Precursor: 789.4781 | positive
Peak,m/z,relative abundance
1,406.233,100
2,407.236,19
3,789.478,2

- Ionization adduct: [2M+Na]+
- State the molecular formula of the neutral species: C20H29N7O
- Which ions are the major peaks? 406.233 C20H29N7NaO+
- MS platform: Bruker timsTOF Pro 2
- Energy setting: stepped 20/40/60 eV
